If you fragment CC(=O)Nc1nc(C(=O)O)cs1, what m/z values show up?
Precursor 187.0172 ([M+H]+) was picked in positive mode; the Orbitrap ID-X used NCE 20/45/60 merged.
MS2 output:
43.0177 0.12; 44.9792 0.12; 55.0289 0.09; 62.9896 0.03; 71.9899 0.18; 79.0209 0.04; 90.0005 0.04; 99.0008 0.09; 126.9957 0.05; 145.0063 1.00;
187.0171 0.89
